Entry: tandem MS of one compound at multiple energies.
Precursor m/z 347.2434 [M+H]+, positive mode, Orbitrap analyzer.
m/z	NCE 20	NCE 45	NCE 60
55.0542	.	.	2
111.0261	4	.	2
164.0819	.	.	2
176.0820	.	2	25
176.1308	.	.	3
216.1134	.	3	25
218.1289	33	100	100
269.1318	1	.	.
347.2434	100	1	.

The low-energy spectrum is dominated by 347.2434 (C19H31N4O2+), the high-energy spectrum by 218.1289 (C12H16N3O+).
FRAGMENTS	218.1289 C12H16N3O+; 216.1134 C12H14N3O+; 176.0820 C9H10N3O+
FORMULA	C19H30N4O2
SMILES	CCC1(C)CN(C(=O)NCc2cc(C)nc(N3CCCC3)c2)CCO1
